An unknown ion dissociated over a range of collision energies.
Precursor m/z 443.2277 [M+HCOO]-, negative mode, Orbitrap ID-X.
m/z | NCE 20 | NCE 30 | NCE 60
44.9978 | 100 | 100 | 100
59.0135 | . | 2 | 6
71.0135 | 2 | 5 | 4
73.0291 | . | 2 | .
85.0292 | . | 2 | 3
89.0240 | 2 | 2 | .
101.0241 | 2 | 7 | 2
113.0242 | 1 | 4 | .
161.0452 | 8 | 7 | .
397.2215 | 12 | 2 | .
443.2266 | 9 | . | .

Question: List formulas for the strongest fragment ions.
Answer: 397.2215 C21H33O7-; 44.9978 CHO2-
Question: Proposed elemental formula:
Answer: C21H34O7
Question: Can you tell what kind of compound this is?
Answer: Prenol lipids / Terpene glycosides
Question: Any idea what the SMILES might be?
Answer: CC1=CC2C(CC1OC1OC(CO)C(O)C(O)C1O)C(C)CC(=O)C2C(C)C
